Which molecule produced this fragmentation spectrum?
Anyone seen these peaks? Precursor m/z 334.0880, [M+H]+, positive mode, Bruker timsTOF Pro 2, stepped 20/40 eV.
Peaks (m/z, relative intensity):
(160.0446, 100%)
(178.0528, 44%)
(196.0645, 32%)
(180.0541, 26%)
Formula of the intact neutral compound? C14H20ClNO4S
Identify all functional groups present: amide; alcohol; benzene ring; aryl chloride
Structure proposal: CC(c1ccc(Cl)cc1)N(C)C(=O)CS(=O)CC(O)CO
